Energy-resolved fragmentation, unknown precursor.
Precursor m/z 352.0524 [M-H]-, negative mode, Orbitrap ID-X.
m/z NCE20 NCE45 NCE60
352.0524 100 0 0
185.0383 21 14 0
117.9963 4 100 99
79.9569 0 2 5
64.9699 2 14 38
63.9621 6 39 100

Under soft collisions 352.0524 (C15H15ClN3O3S-) leads; under hard collisions 63.9621 (O2S-) leads.
1. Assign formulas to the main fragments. 185.0383 C7H9N2O2S-, 64.9699 HO2S-, 63.9621 O2S-
2. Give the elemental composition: C15H16ClN3O3S
3. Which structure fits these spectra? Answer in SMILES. c1(Cl)ccc(C)c(NC(=O)c2c3c(nn2C)CCS(=O)(=O)C3)c1
